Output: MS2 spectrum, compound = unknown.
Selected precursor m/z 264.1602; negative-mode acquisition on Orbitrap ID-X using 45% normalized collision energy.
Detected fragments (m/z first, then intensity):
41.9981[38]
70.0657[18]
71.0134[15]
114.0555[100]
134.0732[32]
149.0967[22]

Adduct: [M-H]-
Neutral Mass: 265.1678
Formula: C15H23NO3
Smiles: CC(C)=CC1C(C(=O)NC2CC(C(=O)O)C2)C1(C)C
